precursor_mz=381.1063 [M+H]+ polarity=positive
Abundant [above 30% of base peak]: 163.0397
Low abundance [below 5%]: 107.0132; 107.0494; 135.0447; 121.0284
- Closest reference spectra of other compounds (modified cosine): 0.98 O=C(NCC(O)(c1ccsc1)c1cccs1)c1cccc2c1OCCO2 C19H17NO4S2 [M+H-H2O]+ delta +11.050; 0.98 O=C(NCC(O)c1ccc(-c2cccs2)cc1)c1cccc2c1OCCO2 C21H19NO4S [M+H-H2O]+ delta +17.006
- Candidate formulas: C18H15F3N2O4 (+1.7 ppm), C16H17F5N2OS (+2.2 ppm), C13H25Cl2F2N2O2P (-2.2 ppm), C23H21ClOS (-3.0 ppm), C15H17ClF4N4O (-9.7 ppm); 167 CHNOPSFCl formulas within 10 ppm
- MolecularFormula: C18H15F3N2O4
- Can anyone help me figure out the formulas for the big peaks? 107.0132 C6H3O2+
- What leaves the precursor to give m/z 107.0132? C12H13F3N2O2
- Suggested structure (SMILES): CC(=O)Nc1ccc(C(F)(F)F)cc1NC(=O)c1cccc2c1OCCO2
- Instrument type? Bruker timsTOF Pro 2
- Energy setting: 40 eV
- CCS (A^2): 183.8
